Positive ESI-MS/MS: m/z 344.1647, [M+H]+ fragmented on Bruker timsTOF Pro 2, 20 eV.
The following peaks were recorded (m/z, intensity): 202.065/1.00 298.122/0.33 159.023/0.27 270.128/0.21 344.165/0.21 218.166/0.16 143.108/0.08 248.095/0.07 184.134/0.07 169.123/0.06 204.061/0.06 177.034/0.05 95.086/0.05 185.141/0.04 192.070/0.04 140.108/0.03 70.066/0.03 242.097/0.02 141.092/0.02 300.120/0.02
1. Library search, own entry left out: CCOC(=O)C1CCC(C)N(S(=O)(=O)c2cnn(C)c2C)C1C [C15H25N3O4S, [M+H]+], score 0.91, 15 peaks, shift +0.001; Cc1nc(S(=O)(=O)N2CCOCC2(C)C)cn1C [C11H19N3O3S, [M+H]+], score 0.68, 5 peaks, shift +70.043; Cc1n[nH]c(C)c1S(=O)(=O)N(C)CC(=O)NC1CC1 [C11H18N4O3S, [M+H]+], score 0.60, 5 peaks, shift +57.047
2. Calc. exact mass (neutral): 343.1566
3. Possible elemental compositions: C18H24F3NS (-2.1 ppm), C15H25N3O4S (+2.5 ppm), C10H23F2N7O2S (-8.1 ppm), C15H22FN3O5 (+9.0 ppm), C20H25NO2S (-9.3 ppm); 52 CHNOPSFCl formulas within 10 ppm
4. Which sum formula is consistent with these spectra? C15H25N3O4S
5. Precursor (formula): C15H26N3O4S+
6. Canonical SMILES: CCOC(=O)C1CCC(C)N(S(=O)(=O)c2cnn(CC)c2)C1C
